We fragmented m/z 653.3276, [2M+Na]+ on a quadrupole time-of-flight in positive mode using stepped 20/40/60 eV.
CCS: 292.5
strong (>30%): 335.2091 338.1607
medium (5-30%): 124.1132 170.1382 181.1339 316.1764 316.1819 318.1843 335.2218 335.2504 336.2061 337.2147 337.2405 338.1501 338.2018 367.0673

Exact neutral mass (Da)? 315.1695. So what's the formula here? C16H21N5O2. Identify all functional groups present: amide, methoxy, pyridine, piperidine. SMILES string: COCc1n[nH]c(C2CCCCN2C(=O)c2ccc(C)nc2)n1.
